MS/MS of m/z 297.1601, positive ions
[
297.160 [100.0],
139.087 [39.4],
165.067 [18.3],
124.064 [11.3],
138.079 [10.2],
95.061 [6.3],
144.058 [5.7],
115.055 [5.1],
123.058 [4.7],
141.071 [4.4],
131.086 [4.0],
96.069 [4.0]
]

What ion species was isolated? [M+H]+. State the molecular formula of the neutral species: C18H20N2O2. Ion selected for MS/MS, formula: C18H21N2O2+. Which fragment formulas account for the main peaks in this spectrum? 165.067 C8H9N2O2+; 144.058 C10H8O+; 141.071 C11H9+; 139.087 C7H11N2O+; 138.079 C7H10N2O+; 124.064 C6H8N2O+; 115.055 C9H7+; 95.061 C5H7N2+. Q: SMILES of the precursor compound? c1cccc(C2CC2C(=O)Nc2cn(C)c(=O)cc2C)c1C. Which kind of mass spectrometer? Bruker timsTOF Pro 2. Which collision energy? stepped 20/40/60 eV. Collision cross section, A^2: 180.8.
